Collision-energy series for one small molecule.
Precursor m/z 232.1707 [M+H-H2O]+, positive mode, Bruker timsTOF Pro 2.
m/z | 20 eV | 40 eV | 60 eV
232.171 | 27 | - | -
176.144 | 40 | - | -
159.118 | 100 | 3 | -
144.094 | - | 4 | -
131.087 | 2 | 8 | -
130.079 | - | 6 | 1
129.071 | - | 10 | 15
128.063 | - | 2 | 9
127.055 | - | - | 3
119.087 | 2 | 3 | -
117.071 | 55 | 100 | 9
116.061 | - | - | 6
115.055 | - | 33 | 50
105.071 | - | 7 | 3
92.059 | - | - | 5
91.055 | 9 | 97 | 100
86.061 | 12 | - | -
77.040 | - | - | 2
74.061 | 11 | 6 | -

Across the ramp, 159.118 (C12H15+) is the base peak at the low end and 91.055 (C7H7+) at the high end.
Give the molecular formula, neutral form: C15H23NO2. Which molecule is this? N-(2-benzyl-3-hydroxy-2-methylbutyl)propanamide. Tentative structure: CCC(=O)NCC(C)(Cc1ccccc1)C(C)O.
